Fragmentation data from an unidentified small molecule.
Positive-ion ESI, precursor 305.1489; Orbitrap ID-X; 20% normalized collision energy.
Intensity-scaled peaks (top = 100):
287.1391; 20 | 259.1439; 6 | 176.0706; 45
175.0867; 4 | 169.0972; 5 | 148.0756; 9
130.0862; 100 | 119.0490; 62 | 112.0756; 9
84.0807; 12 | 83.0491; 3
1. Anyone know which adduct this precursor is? [M+H]+
2. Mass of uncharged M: 304.1423
3. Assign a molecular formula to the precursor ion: C16H21N2O4+
4. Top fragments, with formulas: 176.0706 C10H10NO2+; 130.0862 C6H12NO2+; 119.0490 C8H7O+
5. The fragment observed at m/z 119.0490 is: C8H7O+
6. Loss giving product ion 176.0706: C6H11NO2
7. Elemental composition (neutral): C16H20N2O4
8. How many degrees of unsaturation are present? 8
9. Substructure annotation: carboxylic acid; amide; benzene ring
10. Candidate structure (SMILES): Cc1cccc(C(=O)NCC(=O)NCC2(C(=O)O)CCC2)c1
